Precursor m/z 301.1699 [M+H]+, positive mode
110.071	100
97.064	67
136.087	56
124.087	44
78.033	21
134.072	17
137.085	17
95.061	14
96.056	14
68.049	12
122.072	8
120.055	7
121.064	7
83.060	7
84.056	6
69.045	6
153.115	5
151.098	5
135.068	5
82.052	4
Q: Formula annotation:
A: C13H24N4O2S
Q: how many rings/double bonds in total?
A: 4
Q: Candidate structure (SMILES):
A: CCC(CC)CS(=O)(=O)NC1CCc2nnc(C)n2C1
Q: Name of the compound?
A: 2-ethyl-N-{3-methyl-5H,6H,7H,8H-[1,2,4]triazolo[4,3-a]pyridin-6-yl}butane-1-sulfonamide
Q: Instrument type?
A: Bruker timsTOF Pro 2
Q: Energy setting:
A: 60 eV
Q: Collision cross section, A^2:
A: 171.3
